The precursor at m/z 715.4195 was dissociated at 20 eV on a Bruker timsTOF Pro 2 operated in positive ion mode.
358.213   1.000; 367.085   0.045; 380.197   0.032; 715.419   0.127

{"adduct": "[2M+H]+", "formula": "C20H27N3O3", "rdbe": "9"}
